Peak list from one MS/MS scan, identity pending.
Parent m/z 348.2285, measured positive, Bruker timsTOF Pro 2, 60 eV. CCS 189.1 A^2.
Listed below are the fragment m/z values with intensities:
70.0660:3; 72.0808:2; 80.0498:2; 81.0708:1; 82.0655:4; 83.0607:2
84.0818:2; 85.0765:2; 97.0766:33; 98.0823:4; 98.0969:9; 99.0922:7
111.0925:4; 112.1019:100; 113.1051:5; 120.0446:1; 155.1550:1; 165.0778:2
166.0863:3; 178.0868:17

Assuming [M+H]+, what neutral mass results? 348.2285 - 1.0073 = 347.2212 Da.
Accurate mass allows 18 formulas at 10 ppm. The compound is C19H29N3O3 (+1.0 ppm, 7 rings plus double bonds).
Can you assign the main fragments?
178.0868 C10H12NO2+, loss of C9H18N2O
112.1019 C6H12N2+, loss of C13H18NO3
111.0925 C6H11N2+, loss of C13H19NO3
99.0922 C5H11N2+, loss of C14H19NO3
98.0969 C6H12N+, loss of C13H18N2O3
97.0766 C5H9N2+, loss of C14H21NO3
82.0655 C5H8N+, loss of C14H22N2O3
70.0660 C4H8N+, loss of C15H22N2O3
Identified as N-(3,4-dihydro-2H-1,5-benzodioxepin-7-yl)-2-[(3S)-4-methyl-3-(propan-2-yl)piperazin-1-yl]acetamide (C19H29N3O3); SMILES: C(=O)(CN1CCN(C)C(C(C)C)C1)Nc1ccc2c(c1)OCCCO2
